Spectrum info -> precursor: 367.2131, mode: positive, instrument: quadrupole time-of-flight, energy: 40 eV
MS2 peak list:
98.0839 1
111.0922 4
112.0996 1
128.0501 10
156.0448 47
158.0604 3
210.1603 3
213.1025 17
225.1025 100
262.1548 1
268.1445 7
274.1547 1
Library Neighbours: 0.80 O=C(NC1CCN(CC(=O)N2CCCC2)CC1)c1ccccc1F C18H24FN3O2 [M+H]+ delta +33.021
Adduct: [M+H]+
Formula: C21H26N4O2
Fragments: 268.1445 C16H18N3O+; 225.1025 C14H13N2O+; 213.1025 C13H13N2O+; 156.0448 C10H6NO+; 128.0501 C9H6N+
Rdbe: 11
Smiles: C1CN(CC(=O)N2CCCC2)CCCN1C(=O)c1cnc2ccccc2c1
